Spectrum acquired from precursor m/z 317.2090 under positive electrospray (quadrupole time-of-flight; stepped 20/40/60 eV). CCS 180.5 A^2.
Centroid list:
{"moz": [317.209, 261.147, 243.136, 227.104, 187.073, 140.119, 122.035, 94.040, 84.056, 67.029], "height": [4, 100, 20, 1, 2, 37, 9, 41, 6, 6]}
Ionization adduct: [M+H]+. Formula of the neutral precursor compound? C16H24N6O. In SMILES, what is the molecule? c1cnc(N)c(C(=O)Nc2cc(C(C)(C)C)nn2C(C)(C)C)n1.
